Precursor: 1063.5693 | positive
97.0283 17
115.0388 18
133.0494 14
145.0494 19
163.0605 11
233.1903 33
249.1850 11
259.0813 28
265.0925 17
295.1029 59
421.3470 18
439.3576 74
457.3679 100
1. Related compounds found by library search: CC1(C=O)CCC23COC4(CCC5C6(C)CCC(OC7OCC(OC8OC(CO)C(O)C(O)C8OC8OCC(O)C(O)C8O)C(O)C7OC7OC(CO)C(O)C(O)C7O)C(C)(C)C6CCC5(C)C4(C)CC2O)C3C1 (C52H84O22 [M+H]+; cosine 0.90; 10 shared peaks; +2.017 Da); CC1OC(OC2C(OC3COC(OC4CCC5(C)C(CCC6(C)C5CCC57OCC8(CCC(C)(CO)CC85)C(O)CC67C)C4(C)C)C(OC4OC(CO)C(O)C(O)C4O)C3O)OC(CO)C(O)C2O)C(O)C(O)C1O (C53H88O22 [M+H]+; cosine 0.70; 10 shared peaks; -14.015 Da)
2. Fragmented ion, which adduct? [M+H]+
3. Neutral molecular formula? C52H86O22
4. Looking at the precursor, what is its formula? C52H87O22+
5. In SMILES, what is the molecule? CC1(C)CCC23COC4(CCC5C6(C)CCC(OC7OCC(OC8OC(CO)C(O)C(O)C8OC8OCC(O)C(O)C8O)C(O)C7OC7OC(CO)C(O)C(O)C7O)C(C)(CO)C6CCC5(C)C4(C)CC2O)C3C1
6. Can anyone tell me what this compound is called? desglucoanagalloside B
7. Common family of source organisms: Primulaceae
8. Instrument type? Orbitrap ID-X
9. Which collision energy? NCE 20%
